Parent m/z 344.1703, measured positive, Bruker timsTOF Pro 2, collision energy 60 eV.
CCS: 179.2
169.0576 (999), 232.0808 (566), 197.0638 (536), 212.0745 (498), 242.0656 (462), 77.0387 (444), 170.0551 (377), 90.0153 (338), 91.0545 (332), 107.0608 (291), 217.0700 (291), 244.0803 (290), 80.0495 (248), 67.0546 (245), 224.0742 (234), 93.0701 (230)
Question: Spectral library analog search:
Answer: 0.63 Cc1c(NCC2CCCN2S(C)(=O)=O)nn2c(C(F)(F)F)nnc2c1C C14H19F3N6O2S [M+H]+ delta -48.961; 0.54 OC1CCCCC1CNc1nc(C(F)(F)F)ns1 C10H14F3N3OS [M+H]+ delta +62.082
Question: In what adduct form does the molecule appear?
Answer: [M+H]+
Question: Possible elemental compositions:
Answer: C12H21F4N5O2 (-0.3 ppm), C15H20F3N5O (+3.0 ppm), C15H26N3O4P (-8.9 ppm); 40 CHNOPSFCl formulas within 10 ppm
Question: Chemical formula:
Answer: C15H20F3N5O
Question: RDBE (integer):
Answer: 7
Question: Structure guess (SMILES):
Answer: Cc1c(NCC2(O)CCCCC2)nn2c(C(F)(F)F)nnc2c1C
